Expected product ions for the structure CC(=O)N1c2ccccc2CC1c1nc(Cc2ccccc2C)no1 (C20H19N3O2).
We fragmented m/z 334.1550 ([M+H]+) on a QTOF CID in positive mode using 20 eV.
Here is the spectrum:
Peak m/z;rel_int;label
105.071;20;C8H9+
118.066;100;C8H8N+
147.093;14;C9H11N2+
160.076;35;C10H10NO+
175.088;2;C10H11N2O+
188.072;5;
292.145;3;C18H18N3O+
334.156;12;C20H20N3O2+
